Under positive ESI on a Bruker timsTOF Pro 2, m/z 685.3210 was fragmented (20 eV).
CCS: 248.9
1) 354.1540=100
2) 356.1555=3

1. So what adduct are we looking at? [2M+Na]+
2. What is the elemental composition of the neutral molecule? C16H21N5O3
